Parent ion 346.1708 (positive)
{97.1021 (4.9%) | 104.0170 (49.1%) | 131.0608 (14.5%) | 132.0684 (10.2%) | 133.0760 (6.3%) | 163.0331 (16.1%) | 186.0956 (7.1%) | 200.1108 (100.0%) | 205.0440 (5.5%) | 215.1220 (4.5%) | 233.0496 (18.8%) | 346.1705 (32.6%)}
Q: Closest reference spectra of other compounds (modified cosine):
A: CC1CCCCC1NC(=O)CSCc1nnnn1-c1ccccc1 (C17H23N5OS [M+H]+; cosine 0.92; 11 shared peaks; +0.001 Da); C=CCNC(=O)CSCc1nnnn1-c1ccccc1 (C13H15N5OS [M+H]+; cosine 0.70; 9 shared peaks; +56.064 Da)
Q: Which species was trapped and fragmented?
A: [M+H]+
Q: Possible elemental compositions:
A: C11H25F2N5O3S (-3.2 ppm), C17H23N5OS (+3.5 ppm), C9H22ClF2N9O (+9.1 ppm), C12H28ClN3O6 (-9.1 ppm), C17H20FN5O2 (+9.9 ppm); 46 CHNOPSFCl formulas within 10 ppm
Q: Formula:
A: C17H23N5OS
Q: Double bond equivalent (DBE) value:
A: 9
Q: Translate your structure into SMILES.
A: CC1CCC(NC(=O)CSCc2nnnn2-c2ccccc2)CC1
Q: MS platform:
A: Bruker timsTOF Pro 2
Q: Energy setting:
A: 20 eV
Q: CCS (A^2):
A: 189.8
